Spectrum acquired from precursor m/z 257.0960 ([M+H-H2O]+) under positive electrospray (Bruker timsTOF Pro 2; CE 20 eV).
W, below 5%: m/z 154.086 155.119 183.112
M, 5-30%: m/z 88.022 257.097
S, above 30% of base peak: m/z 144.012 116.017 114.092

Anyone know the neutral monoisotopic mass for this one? 274.0987. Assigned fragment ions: 144.012 C5H6NO2S+, 116.017 C4H6NOS+, 114.092 C6H12NO+. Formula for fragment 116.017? C4H6NOS+. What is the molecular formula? C11H18N2O4S. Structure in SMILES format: CC(C)(CCC(=O)O)NC(=O)CN1CSCC1=O.
